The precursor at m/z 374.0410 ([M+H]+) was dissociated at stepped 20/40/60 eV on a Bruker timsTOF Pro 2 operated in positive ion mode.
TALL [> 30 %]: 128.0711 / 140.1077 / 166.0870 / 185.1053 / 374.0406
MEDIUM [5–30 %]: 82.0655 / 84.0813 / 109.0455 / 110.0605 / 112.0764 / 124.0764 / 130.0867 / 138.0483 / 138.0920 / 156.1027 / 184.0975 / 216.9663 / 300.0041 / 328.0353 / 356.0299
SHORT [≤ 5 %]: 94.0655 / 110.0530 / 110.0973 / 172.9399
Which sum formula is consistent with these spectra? C15H17BrFNO4. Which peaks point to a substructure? 109.0455 = fluorobenzyl, 84.0813 = tetrahydropyridinium (piperidine type). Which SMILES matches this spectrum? CC(Oc1ccc(F)cc1Br)C(=O)N1CCCC(C(=O)O)C1. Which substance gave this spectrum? 1-[2-(2-bromo-4-fluorophenoxy)propanoyl]piperidine-3-carboxylic acid.
